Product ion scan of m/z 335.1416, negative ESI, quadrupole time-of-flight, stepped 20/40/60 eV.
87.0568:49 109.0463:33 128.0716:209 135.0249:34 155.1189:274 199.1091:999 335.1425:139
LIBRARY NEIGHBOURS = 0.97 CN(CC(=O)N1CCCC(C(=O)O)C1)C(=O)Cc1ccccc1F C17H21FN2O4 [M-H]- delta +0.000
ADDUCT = [M-H]-
NEUTRAL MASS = 336.1485
CANDIDATE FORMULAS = C17H21FN2O4 (+1.0 ppm), C12H21F5N2O3 (+4.9 ppm), C12H24N4O5S (+6.4 ppm), C15H29ClN2S2 (+8.4 ppm), C9H22F2N4O7 (+9.6 ppm); 51 CHNOPSFCl formulas within 10 ppm
FORMULA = C17H21FN2O4
FRAGMENTS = 199.1091 C9H15N2O3-; 155.1189 C8H15N2O-; 128.0716 C6H10NO2-
GROUPS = carboxylic acid; amide; benzene ring; piperidine; aryl fluoride
SMILES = CN(CC(=O)N1CCCC(C(=O)O)C1)C(=O)Cc1cccc(F)c1
